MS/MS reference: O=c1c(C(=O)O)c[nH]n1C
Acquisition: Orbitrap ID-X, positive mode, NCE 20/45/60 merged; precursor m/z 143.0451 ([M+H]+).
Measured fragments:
# > 30 %
57.0444; 143.0447
# 5–30 %
125.0341
# ≤ 5 %
42.0336; 53.0019
